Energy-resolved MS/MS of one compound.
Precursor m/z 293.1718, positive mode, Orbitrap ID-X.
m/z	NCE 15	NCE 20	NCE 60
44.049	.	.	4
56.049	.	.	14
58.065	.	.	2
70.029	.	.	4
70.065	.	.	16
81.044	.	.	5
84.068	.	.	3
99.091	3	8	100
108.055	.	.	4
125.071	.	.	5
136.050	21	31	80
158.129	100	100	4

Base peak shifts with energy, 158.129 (C7H16N3O+) first, then 99.091 (C5H11N2+) at the top of the ramp.
Adduct: [M+H]+
Fragments: 158.129 C7H16N3O+, 136.050 C6H6N3O+, 99.091 C5H11N2+, 70.065 C4H8N+, 56.049 C3H6N+
Formula: C13H20N6O2
Smiles: CNC(=O)CN1CCN(C(=O)Nc2ccnnc2C)CC1
